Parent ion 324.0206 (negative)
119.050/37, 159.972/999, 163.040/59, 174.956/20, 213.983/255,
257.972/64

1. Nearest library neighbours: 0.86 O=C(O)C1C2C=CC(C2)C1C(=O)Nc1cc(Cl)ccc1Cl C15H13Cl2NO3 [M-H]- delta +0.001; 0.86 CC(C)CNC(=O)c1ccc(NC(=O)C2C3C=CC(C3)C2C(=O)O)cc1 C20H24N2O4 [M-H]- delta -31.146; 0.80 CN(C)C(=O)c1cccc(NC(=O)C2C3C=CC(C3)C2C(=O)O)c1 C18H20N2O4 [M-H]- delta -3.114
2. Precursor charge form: [M-H]-
3. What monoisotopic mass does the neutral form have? 325.0272
4. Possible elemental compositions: C8H13Cl2N7OS (-0.2 ppm), C10H10ClF2N3O5 (+0.5 ppm), C12H14Cl2FNO4 (-1.6 ppm), C15H13Cl2NO3 (+1.9 ppm), C17H3F4N3 (+4.8 ppm); 46 CHNOPSFCl formulas within 5 ppm
5. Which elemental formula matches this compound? C15H13Cl2NO3
6. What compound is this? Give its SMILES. O=C(O)C1C2C=CC(C2)C1C(=O)Nc1ccc(Cl)c(Cl)c1
7. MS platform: Orbitrap ID-X
8. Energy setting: 30% (normalized)
